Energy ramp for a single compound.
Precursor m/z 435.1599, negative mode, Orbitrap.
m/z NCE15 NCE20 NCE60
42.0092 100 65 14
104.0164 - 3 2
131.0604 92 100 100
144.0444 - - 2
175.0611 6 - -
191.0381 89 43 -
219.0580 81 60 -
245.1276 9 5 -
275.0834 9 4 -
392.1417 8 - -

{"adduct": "[M-H]-", "fragments": "191.0381 C8H7N4S-", "formula": "C22H24N6O2S", "smiles": "COc1ccc2c(CCNC(=O)C(C)Sc3nnnn3-c3cccc(C)c3)c[nH]c2c1"}
